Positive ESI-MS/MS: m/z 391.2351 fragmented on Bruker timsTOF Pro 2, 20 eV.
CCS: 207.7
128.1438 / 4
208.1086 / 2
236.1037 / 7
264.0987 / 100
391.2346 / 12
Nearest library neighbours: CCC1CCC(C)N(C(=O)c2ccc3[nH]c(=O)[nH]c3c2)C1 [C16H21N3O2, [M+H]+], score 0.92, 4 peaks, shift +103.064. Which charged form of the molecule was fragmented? [M+H]+. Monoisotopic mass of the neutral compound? 390.2267. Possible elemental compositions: C20H30N4O4 (+2.9 ppm), C20H30F4N2O (-4.1 ppm), C15H30F4N4O3 (+6.2 ppm); 49 CHNOPSFCl formulas within 10 ppm. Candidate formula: C20H30N4O4. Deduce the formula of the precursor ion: C20H31N4O4+. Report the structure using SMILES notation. CCOC(=O)N1CCc2nn(CC(=O)NC3CCCCCCC3)c(=O)cc2C1.
